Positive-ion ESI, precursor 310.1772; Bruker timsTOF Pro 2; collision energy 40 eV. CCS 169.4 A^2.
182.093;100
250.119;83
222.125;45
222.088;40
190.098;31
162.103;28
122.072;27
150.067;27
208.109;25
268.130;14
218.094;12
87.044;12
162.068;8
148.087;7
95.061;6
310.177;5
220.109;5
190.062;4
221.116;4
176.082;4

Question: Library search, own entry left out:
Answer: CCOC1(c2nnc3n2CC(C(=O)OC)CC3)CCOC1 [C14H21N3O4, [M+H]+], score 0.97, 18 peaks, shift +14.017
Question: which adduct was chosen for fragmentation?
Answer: [M+H]+
Question: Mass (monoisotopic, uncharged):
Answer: 309.1689
Question: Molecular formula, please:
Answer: C15H23N3O4
Question: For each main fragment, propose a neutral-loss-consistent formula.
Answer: 250.119 C12H16N3O3+; 222.125 C11H16N3O2+; 182.093 C8H12N3O2+
Question: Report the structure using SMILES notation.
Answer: COC(=O)C1CCc2nnc(C3(OC(C)C)CCOC3)n2C1
